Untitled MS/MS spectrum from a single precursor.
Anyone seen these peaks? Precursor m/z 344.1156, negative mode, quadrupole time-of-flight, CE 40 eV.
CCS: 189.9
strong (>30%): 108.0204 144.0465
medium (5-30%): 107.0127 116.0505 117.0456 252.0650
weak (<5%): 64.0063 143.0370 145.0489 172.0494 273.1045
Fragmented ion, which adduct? [M-H]-. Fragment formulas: 252.0650 C13H8N4O2-; 144.0465 C9H6NO-; 116.0505 C8H6N-; 108.0204 C4H2N3O-. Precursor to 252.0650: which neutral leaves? C6H6N. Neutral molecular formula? C19H15N5O2. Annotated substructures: amide, phenol, benzene ring, pyridine, pyrazole. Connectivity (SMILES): c12ccccc1c(C(=O)Nc1cnn(Cc3ccncc3)c1)cc(O)n2.
